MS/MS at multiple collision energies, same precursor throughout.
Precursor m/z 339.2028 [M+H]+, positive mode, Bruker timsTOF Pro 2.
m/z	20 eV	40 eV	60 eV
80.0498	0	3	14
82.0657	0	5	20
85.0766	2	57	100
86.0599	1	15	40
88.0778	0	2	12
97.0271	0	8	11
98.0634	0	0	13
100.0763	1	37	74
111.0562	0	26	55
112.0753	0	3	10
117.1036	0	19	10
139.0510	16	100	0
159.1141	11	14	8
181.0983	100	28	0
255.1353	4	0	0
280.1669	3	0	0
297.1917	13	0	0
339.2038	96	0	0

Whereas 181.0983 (C9H13N2O2+) is the most intense fragment under gentle conditions, 85.0766 (C4H9N2+) prevails under harsh ones.
Question: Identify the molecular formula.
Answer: C16H26N4O4
Question: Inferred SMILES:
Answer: CCCc1noc(CCCC(=O)N2CCOC(CNC(C)=O)C2)n1
Question: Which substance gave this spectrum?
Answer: N-({4-[4-(3-propyl-1,2,4-oxadiazol-5-yl)butanoyl]morpholin-2-yl}methyl)acetamide
